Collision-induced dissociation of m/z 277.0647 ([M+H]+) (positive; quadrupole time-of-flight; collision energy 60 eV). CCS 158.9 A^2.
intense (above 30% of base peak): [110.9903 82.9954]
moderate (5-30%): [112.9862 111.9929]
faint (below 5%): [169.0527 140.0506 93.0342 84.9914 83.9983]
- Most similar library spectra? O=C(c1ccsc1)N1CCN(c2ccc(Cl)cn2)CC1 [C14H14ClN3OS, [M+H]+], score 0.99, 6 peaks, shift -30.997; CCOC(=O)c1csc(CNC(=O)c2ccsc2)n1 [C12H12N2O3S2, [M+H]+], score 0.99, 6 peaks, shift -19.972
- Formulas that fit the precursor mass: C13H12N2O3S (+2.0 ppm), C10H16ClF3OS (+4.3 ppm), C8H13ClN6OS (+5.1 ppm); 48 CHNOPSFCl formulas within 10 ppm
- Which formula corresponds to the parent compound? C13H12N2O3S
- Which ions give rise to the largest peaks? 110.9903 C5H3OS+, 82.9954 C4H3S+
- Which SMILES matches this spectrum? NC(=O)COc1cccc(NC(=O)c2ccsc2)c1
